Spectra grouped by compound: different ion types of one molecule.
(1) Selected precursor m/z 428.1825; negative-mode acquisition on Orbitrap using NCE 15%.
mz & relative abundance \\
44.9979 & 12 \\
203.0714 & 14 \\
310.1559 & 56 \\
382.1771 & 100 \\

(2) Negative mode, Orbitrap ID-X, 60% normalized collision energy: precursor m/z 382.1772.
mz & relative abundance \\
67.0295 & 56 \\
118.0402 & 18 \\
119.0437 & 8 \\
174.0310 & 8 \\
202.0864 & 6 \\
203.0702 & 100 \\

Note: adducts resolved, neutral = 383.1843 from 428.1825 as [M+HCOO]-; 383.1845 from 382.1772 as [M-H]-.
formula	C21H25N3O4
fragments	from the [M+HCOO]- precursor, 382.1771 C21H24N3O4-, 310.1559 C18H20N3O2-, 203.0714 C12H11O3-
smiles	CCCc1cc(=O)oc2cc(OC(C)C(=O)NCCCn3ccnc3)ccc12
